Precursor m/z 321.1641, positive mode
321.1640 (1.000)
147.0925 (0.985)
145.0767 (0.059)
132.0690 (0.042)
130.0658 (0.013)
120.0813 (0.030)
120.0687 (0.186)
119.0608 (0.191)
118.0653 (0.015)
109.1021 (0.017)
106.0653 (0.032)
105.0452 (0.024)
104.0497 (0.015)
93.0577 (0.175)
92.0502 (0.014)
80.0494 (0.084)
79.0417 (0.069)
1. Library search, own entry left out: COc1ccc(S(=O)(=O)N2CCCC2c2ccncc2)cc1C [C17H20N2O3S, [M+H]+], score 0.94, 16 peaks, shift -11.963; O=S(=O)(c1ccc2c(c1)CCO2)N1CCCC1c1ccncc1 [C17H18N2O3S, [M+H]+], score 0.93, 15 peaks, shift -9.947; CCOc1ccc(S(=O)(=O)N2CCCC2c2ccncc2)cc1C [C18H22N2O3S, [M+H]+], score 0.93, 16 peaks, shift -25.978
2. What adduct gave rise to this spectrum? [M+H]+
3. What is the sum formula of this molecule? C17H24N2O2S
4. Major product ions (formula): 147.0925 C9H11N2+, 145.0767 C9H9N2+, 132.0690 C8H8N2+, 120.0687 C7H8N2+, 119.0608 C7H7N2+, 93.0577 C6H7N+, 80.0494 C5H6N+, 79.0417 C5H5N+
5. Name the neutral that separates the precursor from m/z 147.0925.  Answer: C8H14O2S
6. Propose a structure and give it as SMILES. O=S(=O)(CC12CCC(CC1)C2)N1CCCC1c1ccncc1
7. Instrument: Bruker timsTOF Pro 2
8. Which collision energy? stepped 20/40/60 eV
9. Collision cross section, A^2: 182.4
